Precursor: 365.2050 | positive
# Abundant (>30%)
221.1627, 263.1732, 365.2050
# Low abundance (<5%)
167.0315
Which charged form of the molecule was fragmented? [M+Na]+. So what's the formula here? C17H30N2O5. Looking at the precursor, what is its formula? C17H30N2NaO5+. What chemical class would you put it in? Oxirane carboxylic acids and derivatives. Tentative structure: CCOC(=O)C1OC1C(=O)NC(CC(C)C)C(=O)NCCC(C)C. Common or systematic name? Aloxistatin. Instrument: Orbitrap ID-X. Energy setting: NCE 20.
